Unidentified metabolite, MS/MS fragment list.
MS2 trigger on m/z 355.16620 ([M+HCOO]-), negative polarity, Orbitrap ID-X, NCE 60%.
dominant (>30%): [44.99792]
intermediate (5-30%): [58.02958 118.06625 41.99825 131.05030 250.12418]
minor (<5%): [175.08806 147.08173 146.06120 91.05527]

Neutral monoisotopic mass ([M+HCOO]-): 355.16620 - 44.9982 = 310.1680 Da
Of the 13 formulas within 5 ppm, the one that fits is C19H22N2O2 (-0.4 ppm, RDBE 10).
Peak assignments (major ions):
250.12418 C17H16NO-, loss of C3H7NO3
131.05030 C9H7O-, loss of C11H16N2O3
118.06625 C8H8N-, loss of C12H15NO4
58.02958 C2H4NO-, loss of C18H19NO3
41.99825 CNO-, loss of C19H23NO3; cyanate
Fragment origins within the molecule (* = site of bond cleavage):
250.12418 *C(Cc1ccccc1)C(=O)NC(C)c1ccccc1
131.05030 *C(=O)C(*)Cc1ccccc1
118.06625 *NC(C)c1ccccc1
58.02958 *NC(C)=O
The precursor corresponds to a C19H22N2O2 species with structure CC(=O)NC(Cc1ccccc1)C(=O)NC(C)c1ccccc1.
